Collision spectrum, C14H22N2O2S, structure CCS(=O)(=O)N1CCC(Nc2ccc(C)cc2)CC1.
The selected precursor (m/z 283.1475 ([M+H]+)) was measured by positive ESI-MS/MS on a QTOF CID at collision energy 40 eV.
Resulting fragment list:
68.050  3 "C4H6N+"
82.065  8 "C5H8N+"
83.073  8 "C5H9N+"
84.081  100 "C5H10N+"
91.055  3 "C7H7+"
93.057  7 "C6H7N+"
108.081  19 "C7H10N+"
112.112  7
122.027  19 "C3H8NO2S+"
176.075  5 "C7H14NO2S+"
